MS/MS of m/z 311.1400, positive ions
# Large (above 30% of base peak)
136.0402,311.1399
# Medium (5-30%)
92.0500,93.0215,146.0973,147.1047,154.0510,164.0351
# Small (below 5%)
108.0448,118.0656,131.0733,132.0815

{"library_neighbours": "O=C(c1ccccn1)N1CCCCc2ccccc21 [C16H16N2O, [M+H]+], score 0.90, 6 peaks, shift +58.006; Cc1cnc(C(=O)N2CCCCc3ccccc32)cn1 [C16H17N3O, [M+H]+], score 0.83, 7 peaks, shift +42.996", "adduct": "[M+H]+", "neutral_mass": "310.1317", "candidate_formulas": "C18H18N2O3 (+3.2 ppm), C16H15FN6 (-4.8 ppm), C15H22ClF3O (+5.1 ppm); 39 CHNOPSFCl formulas within 10 ppm", "formula": "C18H18N2O3", "precursor_ion": "C18H19N2O3+", "smiles": "COC(=O)c1ccc(C(=O)N2CC(C)Cc3ccccc32)nc1", "instrument": "Bruker timsTOF Pro 2", "collision_energy": "20/40/60 eV combined", "ccs": "173.9"}
